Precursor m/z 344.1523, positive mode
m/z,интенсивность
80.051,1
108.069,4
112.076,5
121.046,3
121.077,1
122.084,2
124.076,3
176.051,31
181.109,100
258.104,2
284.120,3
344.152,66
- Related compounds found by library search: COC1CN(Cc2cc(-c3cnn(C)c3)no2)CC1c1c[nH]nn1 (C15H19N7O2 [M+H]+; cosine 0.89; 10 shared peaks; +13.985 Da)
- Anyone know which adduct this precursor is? [M+H]+
- Candidate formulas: C16H25NO5S (-0.9 ppm), C17H18FN5O2 (+1.7 ppm), C14H24F3NO3S (+6.2 ppm), C15H26N3O2PS (-9.6 ppm); 49 CHNOPSFCl formulas within 10 ppm
- Which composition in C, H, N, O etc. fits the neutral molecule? C17H18FN5O2
- Elemental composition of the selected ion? C17H19FN5O2+
- Which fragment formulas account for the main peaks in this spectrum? 176.051 C10H7FNO+; 112.076 C6H10NO+
- In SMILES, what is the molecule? COC1CN(Cc2ncc(-c3cccc(F)c3)o2)CC1c1c[nH]nn1
- What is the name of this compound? 4-[(3S,4S)-1-{[5-(3-fluorophenyl)-1,3-oxazol-2-yl]methyl}-4-methoxypyrrolidin-3-yl]-1H-1,2,3-triazole
- Instrument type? Bruker timsTOF Pro 2
- Collision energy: 20 eV
- Collision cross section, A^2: 184.9
